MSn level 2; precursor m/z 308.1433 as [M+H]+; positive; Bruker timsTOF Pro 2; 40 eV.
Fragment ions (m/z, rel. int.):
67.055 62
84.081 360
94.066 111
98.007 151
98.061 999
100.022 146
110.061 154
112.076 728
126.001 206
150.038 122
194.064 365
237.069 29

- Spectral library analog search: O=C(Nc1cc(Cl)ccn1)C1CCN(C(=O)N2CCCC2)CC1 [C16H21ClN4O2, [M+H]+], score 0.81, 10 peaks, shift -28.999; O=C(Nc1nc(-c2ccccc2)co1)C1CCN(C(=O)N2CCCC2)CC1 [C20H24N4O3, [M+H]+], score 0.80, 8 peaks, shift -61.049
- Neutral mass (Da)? 307.1354
- Molecular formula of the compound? C15H21N3O2S
- Diagnostic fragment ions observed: 84.081 = tetrahydropyridinium (piperidine type)
- Best-matching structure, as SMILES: O=C(Nc1ccsc1)C1CCN(C(=O)N2CCCC2)CC1
